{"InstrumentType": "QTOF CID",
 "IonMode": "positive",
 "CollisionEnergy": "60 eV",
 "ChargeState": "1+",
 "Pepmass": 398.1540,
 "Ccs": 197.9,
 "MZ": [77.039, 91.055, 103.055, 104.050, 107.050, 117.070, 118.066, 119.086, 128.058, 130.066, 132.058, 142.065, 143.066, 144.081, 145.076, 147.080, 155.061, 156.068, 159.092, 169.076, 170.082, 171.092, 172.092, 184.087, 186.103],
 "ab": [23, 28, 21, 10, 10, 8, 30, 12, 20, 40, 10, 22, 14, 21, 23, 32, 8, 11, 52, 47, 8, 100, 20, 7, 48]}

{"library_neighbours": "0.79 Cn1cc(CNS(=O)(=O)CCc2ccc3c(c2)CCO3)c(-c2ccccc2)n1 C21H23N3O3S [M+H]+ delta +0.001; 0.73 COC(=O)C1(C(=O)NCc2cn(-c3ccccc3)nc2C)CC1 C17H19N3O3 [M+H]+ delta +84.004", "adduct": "[M+H]+", "formula": "C21H23N3O3S", "fragments": "186.103 C11H12N3+, 171.092 C11H11N2+, 159.092 C10H11N2+", "diagnostic_ions": "91.055 = benzyl/tropylium, 77.039 = phenyl", "rdbe": "12", "name": "2-(2,3-dihydro-1-benzofuran-5-yl)-N-[(3-methyl-1-phenyl-1H-pyrazol-4-yl)methyl]ethane-1-sulfonamide", "smiles": "Cc1nn(-c2ccccc2)cc1CNS(=O)(=O)CCc1ccc2c(c1)CCO2"}
